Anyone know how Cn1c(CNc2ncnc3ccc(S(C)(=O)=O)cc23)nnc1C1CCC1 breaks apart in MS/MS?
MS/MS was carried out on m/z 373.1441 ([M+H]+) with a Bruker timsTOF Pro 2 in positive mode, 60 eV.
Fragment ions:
{122.072;999, 157.065;569, 236.050;226, 110.072;185, 130.054;65, 150.104;44, 156.057;43, 68.050;40, 134.072;26, 145.064;24, 207.023;21}
CCS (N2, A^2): 197.2
